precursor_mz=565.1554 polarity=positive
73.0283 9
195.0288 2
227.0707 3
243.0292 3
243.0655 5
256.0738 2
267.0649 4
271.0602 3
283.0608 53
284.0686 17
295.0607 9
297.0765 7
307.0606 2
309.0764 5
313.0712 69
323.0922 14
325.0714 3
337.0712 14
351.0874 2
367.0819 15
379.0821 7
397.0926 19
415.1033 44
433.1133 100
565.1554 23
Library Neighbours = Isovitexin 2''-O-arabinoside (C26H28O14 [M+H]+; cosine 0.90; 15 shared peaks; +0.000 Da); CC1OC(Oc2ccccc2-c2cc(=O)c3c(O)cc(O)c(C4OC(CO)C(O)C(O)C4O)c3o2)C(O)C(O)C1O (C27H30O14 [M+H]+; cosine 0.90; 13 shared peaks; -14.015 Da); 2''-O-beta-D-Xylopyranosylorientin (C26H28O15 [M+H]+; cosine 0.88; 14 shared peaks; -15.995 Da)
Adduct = [M+H]+
Formula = C26H28O14
Neutral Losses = C5H8O4 (an anhydropentose) to 433.1133
Rdbe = 13
Class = Isoflavonoids / Isoflavonoid C-glycosides
Smiles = C1(CO)OC(c2c(O)cc(O)c3c(=O)c(-c4ccc(O)cc4)coc23)C(O)C(OC2OCC(O)C(O)C2O)C1O
Instrument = Orbitrap ID-X
Collision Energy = stepped or merged NCE 20/30/60
